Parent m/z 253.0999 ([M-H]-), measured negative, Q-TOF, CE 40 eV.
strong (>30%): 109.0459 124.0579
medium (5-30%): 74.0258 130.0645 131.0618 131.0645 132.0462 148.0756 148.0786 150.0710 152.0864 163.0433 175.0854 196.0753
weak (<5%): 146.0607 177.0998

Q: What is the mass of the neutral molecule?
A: 254.1067
Q: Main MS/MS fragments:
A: 148.0756 C9H10NO-; 124.0579 C7H7FN-; 109.0459 C7H6F-
Q: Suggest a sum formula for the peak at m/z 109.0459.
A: C7H6F-
Q: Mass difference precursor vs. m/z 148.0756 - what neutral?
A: C3H4FNO2
Q: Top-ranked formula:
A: C12H15FN2O3
Q: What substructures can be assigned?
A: amide; benzene ring; aryl fluoride
Q: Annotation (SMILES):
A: Cc1ccc(F)c(OCC(=O)NC(C)C(N)=O)c1
